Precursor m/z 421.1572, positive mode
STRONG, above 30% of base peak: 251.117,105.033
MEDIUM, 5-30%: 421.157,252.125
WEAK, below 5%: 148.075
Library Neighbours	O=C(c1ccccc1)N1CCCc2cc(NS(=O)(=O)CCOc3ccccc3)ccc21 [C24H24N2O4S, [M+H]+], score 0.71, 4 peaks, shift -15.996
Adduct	[M+H]+
Neutral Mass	420.1508
Candidate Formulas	C19H25ClN6OS (0.0 ppm), C24H24N2O3S (-2.0 ppm), C13H29N2O11P (-2.3 ppm), C13H29FN4O6S2 (-3.2 ppm), C15H33ClN2O5S2 (-4.8 ppm); 96 CHNOPSFCl formulas within 5 ppm
Formula	C24H24N2O3S
Diagnostic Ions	105.033 = benzoyl
Name	N-(1-benzoyl-1,2,3,4-tetrahydroquinolin-6-yl)-2,5-dimethylbenzene-1-sulfonamide
Smiles	Cc1ccc(C)c(S(=O)(=O)Nc2ccc3c(c2)CCCN3C(=O)c2ccccc2)c1
Instrument	Orbitrap ID-X
Collision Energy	NCE 30%
